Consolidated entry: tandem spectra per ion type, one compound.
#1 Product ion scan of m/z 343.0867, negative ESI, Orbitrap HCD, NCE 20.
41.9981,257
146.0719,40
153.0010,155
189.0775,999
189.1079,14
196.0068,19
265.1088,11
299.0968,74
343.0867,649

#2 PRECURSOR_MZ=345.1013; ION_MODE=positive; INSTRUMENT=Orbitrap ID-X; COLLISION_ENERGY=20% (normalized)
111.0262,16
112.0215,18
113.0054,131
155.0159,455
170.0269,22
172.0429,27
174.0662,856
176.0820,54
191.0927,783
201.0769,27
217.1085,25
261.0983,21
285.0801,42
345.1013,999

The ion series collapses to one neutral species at 344.0940 from 343.0867 as [M-H]-; 344.0940 from 345.1013 as [M+H]+.
Q: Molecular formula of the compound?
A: C16H16N4O3S
Q: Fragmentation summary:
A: from the [M+H]+ precursor, 285.0801 C14H13N4OS+, 191.0927 C9H11N4O+, 176.0820 C9H10N3O+, 174.0662 C9H8N3O+, 155.0159 C7H7O2S+
Q: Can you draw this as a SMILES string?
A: Cc1cc2ncc(C(=O)NC(CC(=O)O)c3cccs3)c(C)n2n1
